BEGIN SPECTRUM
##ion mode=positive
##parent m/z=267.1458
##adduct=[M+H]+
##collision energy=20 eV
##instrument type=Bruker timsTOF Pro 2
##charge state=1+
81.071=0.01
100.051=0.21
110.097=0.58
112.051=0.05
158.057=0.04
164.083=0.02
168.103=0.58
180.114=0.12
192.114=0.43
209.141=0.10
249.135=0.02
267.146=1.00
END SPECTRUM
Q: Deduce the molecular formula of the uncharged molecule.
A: C12H18N4O3
Q: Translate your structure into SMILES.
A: Cn1c(C2C(C3CC3)CCN2C(=O)CO)n[nH]c1=O
Q: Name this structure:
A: 3-[3-cyclopropyl-1-(2-hydroxyacetyl)pyrrolidin-2-yl]-4-methyl-4,5-dihydro-1H-1,2,4-triazol-5-one
